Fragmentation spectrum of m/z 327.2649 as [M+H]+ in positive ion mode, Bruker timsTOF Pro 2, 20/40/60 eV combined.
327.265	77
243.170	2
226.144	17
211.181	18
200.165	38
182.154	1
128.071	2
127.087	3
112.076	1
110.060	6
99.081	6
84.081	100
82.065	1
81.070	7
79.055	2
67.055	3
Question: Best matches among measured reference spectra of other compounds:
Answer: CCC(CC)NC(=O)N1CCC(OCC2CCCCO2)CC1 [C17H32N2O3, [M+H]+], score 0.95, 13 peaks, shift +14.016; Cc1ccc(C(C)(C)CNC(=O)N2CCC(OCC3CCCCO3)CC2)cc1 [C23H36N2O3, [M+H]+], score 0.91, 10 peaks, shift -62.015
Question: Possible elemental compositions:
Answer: C18H34N2O3 (+2.1 ppm), C18H34F4 (-6.3 ppm), C11H31FN8O2 (+6.8 ppm), C13H32F2N6O (-9.0 ppm), C16H33F3N2O (+9.6 ppm); 6 CHNOPSFCl formulas within 10 ppm
Question: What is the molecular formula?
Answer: C18H34N2O3
Question: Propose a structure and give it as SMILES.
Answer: CC(NC(=O)N1CCC(OCC2CCCCO2)CC1)C(C)(C)C
